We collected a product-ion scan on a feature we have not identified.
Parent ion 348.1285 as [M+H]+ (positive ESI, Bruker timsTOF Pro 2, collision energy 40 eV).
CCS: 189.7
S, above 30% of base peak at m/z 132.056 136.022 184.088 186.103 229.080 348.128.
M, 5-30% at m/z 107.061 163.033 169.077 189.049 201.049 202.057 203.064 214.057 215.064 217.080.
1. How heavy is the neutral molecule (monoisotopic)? 347.1205
2. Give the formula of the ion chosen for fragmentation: C19H18N5S+
3. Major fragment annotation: 229.080 C13H13N2S+; 186.103 C11H12N3+; 132.056 C7H6N3+
4. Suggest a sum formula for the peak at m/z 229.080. C13H13N2S+
5. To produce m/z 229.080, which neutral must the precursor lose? C6H5N3
6. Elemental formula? C19H17N5S
7. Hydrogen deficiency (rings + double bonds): 14
8. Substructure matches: aniline nitrogen, nitrile, pyridine, piperidine, thiazole
9. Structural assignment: C1CC(c2nc(-c3ccncc3)cs2)CCN1c1ncccc1C#N
10. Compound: 2-{4-[4-(pyridin-4-yl)-1,3-thiazol-2-yl]piperidin-1-yl}pyridine-3-carbonitrile
